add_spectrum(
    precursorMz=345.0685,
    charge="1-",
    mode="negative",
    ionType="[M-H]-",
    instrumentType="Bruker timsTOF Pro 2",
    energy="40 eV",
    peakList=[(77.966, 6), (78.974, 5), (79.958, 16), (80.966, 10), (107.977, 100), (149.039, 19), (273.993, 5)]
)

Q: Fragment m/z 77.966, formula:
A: NO2S-
Q: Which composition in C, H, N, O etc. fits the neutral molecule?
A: C14H19ClN2O4S
Q: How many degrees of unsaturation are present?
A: 6
Q: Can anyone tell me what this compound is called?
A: 2-[(4-chlorophenyl)methyl]-3-[(pyrrolidine-1-sulfonyl)amino]propanoic acid
Q: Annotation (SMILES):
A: C(CNS(=O)(=O)N1CCCC1)(Cc1ccc(Cl)cc1)C(=O)O
